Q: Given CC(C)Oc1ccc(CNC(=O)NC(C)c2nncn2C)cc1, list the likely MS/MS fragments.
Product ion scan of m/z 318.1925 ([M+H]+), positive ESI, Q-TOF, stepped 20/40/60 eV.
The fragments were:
77.0390 (9, C6H5+), 79.0543 (2, C6H7+), 84.0559 (45, C3H6N3+), 107.0499 (100, C7H7O+), 110.0721 (17, C5H8N3+), 127.0987 (27, C5H11N4+), 149.0968 (19, C10H13O+), 153.0777 (22, C6H9N4O+), 318.1923 (2, C16H24N5O2+)
Collision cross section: 178.9
